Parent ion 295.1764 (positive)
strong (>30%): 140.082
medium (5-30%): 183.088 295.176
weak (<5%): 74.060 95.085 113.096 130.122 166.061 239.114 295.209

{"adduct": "[M+H]+", "formula": "C14H22N4O3", "fragments": "183.088 C7H11N4O2+; 166.061 C7H8N3O2+; 140.082 C6H10N3O+", "groups": "methoxy, urea, pyrimidine", "smiles": "COCc1cc(NC(=O)NC2CCOC(C)(C)C2)ncn1", "instrument": "Orbitrap ID-X", "collision_energy": "NCE 15"}
